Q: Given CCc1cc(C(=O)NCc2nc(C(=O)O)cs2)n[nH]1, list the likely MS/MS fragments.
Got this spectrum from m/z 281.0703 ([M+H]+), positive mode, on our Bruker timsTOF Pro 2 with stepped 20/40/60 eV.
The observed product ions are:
98.0061 ... 3 / 108.0322 ... 3 / 123.0557 ... 100 / 141.0115 ... 3 / 141.9963 ... 10 / 245.0498 ... 5 / 263.0603 ... 23 / 281.0708 ... 8
